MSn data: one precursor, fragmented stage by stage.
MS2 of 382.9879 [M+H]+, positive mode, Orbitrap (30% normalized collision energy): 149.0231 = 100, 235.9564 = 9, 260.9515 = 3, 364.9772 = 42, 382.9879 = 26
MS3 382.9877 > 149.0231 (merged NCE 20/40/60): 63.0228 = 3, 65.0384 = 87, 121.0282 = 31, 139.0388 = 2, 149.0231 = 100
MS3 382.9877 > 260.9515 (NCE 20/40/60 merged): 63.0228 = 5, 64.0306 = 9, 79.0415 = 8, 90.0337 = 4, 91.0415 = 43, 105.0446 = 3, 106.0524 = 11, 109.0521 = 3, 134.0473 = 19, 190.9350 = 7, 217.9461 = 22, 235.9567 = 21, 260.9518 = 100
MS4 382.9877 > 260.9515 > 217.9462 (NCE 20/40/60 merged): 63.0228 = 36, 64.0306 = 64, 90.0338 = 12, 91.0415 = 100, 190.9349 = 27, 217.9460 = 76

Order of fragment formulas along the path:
C14H12IN2O3+ -(C6H7IN2)-> C8H5O3+
C14H12IN2O3+ -(C7H6O2)-> C7H6IN2O+ -(CHNO)-> C6H5IN+
Formula: C14H11IN2O3. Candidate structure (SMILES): Cc1nc(NC(=O)c2ccc3c(c2)OCO3)ccc1I. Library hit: N-(5-iodo-6-methylpyridin-2-yl)-1,3-benzodioxole-5-carboxamide.
